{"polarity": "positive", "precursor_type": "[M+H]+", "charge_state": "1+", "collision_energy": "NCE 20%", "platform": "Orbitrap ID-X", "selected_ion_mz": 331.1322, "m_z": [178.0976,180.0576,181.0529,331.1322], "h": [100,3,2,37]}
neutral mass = 330.1247
formula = C17H19ClN4O
precursor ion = C17H20ClN4O+
smiles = c1cccc(N2CCN(c3nccn(C4CC4)c3=O)CC2)c1Cl
